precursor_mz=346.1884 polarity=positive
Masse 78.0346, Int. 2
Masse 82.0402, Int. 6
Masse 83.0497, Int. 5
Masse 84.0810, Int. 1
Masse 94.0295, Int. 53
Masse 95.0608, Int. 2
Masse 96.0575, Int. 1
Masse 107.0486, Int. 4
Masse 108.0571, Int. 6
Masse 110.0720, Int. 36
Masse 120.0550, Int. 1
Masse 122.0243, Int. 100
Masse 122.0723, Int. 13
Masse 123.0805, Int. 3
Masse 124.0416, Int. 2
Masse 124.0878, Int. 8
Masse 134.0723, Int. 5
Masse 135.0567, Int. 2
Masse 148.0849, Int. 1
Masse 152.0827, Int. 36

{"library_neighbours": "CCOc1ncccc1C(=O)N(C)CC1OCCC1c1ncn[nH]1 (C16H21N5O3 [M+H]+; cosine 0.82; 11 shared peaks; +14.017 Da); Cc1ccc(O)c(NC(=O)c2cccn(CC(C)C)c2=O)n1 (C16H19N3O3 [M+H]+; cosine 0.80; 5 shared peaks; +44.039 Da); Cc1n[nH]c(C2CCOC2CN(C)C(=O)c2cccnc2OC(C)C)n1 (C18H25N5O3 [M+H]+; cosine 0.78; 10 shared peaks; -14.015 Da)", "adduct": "[M+H]+", "formula": "C17H23N5O3", "fragments": "152.0827 C7H10N3O+; 124.0878 C6H10N3+; 122.0723 C6H8N3+; 122.0243 C6H4NO2+; 110.0720 C5H8N3+; 108.0571 C5H6N3+; 94.0295 C5H4NO+; 82.0402 C3H4N3+", "rdbe": "9", "smiles": "CC(C)Oc1ncccc1C(=O)N(C)CC1OCCC1c1ncn[nH]1", "instrument": "Bruker timsTOF Pro 2", "collision_energy": "60 eV", "ccs": "264.5"}
